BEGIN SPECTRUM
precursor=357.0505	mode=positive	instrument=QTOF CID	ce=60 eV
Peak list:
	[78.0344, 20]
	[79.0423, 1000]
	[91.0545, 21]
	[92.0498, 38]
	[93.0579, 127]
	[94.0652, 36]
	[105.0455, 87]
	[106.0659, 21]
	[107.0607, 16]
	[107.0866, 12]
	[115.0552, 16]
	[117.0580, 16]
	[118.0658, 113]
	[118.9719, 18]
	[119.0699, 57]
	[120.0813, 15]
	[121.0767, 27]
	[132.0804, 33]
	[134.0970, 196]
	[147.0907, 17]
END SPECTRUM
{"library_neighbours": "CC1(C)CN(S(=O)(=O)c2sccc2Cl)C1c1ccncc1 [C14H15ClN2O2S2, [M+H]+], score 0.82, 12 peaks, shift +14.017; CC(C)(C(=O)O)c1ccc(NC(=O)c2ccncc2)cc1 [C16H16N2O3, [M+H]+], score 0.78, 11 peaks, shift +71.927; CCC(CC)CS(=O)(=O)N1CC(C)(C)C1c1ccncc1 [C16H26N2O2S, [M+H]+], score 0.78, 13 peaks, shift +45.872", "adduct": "[M+H]+", "formula": "C15H17ClN2O2S2", "smiles": "Cc1cc(S(=O)(=O)N2CC(C)(C)C2c2cccnc2)sc1Cl", "name": "3-{1-[(5-chloro-4-methylthiophen-2-yl)sulfonyl]-3,3-dimethylazetidin-2-yl}pyridine"}
